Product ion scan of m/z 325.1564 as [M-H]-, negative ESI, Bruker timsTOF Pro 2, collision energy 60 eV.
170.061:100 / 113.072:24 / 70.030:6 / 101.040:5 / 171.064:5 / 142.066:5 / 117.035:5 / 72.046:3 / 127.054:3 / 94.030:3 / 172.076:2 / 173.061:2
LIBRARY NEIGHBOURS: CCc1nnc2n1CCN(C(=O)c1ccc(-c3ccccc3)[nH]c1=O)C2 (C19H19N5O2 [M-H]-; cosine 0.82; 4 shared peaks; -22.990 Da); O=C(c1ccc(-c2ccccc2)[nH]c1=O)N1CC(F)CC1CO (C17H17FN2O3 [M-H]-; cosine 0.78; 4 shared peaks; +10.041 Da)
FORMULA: C19H22N2O3
FRAGMENTS: 170.061 C11H8NO-; 142.066 C10H8N-; 117.035 C8H5O-; 113.072 C5H9N2O-; 70.030 C3H4NO-
SMILES: CCC(=O)N1CCC(C(=O)NC(c2ccccc2)c2ccco2)C1
